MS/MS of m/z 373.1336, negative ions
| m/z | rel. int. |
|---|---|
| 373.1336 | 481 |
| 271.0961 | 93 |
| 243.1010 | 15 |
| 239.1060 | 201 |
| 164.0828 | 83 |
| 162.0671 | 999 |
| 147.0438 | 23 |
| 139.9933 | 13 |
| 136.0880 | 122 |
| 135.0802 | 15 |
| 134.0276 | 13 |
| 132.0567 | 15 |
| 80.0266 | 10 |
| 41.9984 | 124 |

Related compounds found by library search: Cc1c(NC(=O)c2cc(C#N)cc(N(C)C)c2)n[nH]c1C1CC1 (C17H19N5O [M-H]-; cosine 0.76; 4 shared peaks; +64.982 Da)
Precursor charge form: [M-H]-
Formula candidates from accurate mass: C18H22N4O3S (-1.0 ppm), C13H22F4N4O2S (+2.4 ppm), C13H26O12 (-4.1 ppm); 50 CHNOPSFCl formulas within 5 ppm
What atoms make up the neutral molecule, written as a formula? C18H22N4O3S
Peak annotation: 164.0828 C8H10N3O-, 162.0671 C8H8N3O-, 136.0880 C7H10N3-, 41.9984 CNO-
Which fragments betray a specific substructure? 41.9984 = cyanate
Structure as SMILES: c1(NC(=O)c2ccc(S(=O)(=O)N3CCCC3)cc2)n[nH]c(C2CC2)c1C
Which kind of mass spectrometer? Orbitrap ID-X, MSn scans merged into one pseudo-MS2
Which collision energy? stepped or merged NCE 20/40/45/60
